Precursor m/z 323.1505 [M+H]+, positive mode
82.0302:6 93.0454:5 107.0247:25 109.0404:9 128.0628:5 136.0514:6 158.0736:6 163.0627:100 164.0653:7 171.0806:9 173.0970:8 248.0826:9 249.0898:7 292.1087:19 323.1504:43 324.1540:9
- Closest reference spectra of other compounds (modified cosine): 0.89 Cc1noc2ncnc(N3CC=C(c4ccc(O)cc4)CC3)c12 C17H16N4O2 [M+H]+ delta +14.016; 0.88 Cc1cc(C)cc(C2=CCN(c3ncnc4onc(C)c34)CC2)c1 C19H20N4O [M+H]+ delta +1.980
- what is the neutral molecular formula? C18H18N4O2
- Fragment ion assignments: 292.1087 C17H14N3O2+; 248.0826 C15H10N3O+; 173.0970 C12H13O+; 171.0806 C12H11O+; 163.0627 C7H7N4O+
- Assigned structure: COc1cccc(C2=CCN(c3ncnc4onc(C)c34)CC2)c1
- MS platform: Bruker timsTOF Pro 2
- Which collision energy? stepped 20/40/60 eV
- Collision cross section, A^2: 182.4
